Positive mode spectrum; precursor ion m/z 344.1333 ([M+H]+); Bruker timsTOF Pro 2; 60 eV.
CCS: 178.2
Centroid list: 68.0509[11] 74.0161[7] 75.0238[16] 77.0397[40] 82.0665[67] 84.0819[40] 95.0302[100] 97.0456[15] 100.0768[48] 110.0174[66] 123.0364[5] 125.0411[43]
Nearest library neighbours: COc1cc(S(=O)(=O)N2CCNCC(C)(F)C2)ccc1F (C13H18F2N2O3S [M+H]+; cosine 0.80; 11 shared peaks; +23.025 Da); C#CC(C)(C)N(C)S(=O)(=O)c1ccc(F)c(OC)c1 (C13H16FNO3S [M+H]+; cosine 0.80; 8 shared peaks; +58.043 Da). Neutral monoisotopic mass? 343.1254. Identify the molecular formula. C16H22FNO4S. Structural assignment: COc1cc(S(=O)(=O)N2CCC(OCC3CC3)CC2)ccc1F. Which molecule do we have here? 4-(cyclopropylmethoxy)-1-(4-fluoro-3-methoxybenzenesulfonyl)piperidine.
